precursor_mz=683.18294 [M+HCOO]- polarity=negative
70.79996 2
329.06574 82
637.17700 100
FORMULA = C29H34O16
NP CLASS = Shikimates and Phenylpropanoids / Flavonoids / Flavonols
SMILES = COc1cc(O)c2c(=O)c(OC3OC(COC4OC(C)C(O)C(O)C4O)C(O)C(O)C3O)c(-c3ccc(OC)c(O)c3)oc2c1
NAME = Ombuoside
MAIN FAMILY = Cucurbitaceae
INSTRUMENT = Orbitrap ID-X
COLLISION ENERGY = NCE 15%
